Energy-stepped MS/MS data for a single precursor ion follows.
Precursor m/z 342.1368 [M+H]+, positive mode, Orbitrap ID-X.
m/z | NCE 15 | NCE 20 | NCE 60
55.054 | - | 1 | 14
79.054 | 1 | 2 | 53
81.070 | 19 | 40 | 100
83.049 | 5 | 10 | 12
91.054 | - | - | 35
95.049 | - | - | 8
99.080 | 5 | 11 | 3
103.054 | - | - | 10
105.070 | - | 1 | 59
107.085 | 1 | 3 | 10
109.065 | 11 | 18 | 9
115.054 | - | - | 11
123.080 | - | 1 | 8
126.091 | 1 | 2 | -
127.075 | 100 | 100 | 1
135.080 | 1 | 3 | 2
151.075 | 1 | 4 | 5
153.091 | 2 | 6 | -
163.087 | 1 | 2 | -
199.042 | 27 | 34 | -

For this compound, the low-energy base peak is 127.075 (C7H11O2+) and the high-energy base peak is 81.070 (C6H9+).
What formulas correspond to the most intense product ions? 199.042 C9H11O3S+; 127.075 C7H11O2+; 115.054 C9H7+; 109.065 C7H9O+; 107.085 C8H11+; 105.070 C8H9+; 103.054 C8H7+; 99.080 C6H11O+. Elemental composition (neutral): C16H23NO5S. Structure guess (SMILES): C1CCC(C(=O)NS(=O)(=O)c2ccc(OC)c(C)c2C)CCO1.
